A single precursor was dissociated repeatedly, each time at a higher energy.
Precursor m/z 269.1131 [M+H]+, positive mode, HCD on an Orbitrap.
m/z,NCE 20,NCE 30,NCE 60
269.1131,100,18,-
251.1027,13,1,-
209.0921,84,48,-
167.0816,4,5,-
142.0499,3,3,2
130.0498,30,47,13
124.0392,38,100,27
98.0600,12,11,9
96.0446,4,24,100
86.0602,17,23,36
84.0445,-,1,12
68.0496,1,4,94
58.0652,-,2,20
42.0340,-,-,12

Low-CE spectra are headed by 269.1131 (C12H17N2O5+); high-CE spectra are headed by 96.0446 (C5H6NO+).
{"fragments": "251.1027 C12H15N2O4+, 209.0921 C10H13N2O3+, 130.0498 C5H8NO3+, 124.0392 C6H6NO2+, 98.0600 C5H8NO+, 96.0446 C5H6NO+, 86.0602 C4H8NO+, 84.0445 C4H6NO+", "formula": "C12H16N2O5", "smiles": "Cc1nc(C)c(C(=O)N2CCOCC2CC(=O)O)o1"}
